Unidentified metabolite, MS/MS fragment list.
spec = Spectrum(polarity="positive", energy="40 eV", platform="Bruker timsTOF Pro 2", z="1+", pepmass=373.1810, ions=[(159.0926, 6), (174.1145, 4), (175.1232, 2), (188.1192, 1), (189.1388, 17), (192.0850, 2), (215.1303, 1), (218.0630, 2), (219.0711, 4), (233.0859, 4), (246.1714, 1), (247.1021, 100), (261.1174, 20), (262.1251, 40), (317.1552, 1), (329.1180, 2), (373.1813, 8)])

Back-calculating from [M+H]+, 373.1810 - 1.0073 yields a neutral mass of 372.1737 Da.
78 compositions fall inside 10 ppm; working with C18H24N6OS (+1.3 ppm; RDBE 10).
Interpreting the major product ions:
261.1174 C13H17N4S+, loss of C5H8N2O
247.1021 C12H15N4S+, loss of C6H10N2O
233.0859 C11H13N4S+, loss of C7H12N2O
Observed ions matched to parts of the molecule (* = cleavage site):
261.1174 *Sc1nnc(-c2ccc(N(CC)CC)cc2)n1C
Answer: N,N-diethyl-4-(5-{[(5-ethyl-1,2,4-oxadiazol-3-yl)methyl]sulfanyl}-4-methyl-4H-1,2,4-triazol-3-yl)aniline; C18H24N6OS; c1(-c2ccc(N(CC)CC)cc2)nnc(SCc2noc(CC)n2)n1C
